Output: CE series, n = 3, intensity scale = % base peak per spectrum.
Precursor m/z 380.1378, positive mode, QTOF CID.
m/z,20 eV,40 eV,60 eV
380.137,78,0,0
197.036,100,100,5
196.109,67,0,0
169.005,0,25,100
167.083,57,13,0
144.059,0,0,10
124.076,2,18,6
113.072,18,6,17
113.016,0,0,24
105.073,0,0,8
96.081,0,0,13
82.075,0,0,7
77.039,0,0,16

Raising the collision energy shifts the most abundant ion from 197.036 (C10H10ClO2+) to 169.005 (C8H6ClO2+).
adduct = [M+H]+
formula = C18H22ClN3O4
smiles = O=C1CC2(CCN(C(=O)NCc3cc(Cl)c4c(c3)OCCCO4)C2)CN1
